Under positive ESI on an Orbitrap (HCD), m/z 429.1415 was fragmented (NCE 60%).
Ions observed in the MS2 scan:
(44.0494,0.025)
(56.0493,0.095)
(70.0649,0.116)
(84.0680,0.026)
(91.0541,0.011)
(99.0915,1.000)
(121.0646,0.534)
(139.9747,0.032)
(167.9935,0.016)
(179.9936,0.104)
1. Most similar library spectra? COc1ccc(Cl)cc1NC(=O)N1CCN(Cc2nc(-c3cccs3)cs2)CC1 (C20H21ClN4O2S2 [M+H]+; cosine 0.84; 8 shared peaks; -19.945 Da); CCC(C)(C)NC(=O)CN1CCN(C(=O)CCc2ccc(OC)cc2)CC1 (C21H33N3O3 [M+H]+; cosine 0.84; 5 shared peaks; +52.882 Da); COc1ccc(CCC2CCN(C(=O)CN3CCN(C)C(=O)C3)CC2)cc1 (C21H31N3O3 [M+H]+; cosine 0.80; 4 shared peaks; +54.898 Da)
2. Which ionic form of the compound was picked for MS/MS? [M+H]+
3. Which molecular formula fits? C21H24N4O2S2
4. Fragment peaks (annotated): 179.9936 C8H6NS2+; 121.0646 C8H9O+; 99.0915 C5H11N2+; 70.0649 C4H8N+; 56.0493 C3H6N+
5. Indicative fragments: 121.0646 = methoxybenzyl
6. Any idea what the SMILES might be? COc1ccc(CNC(=O)N2CCN(Cc3nc(-c4cccs4)cs3)CC2)cc1
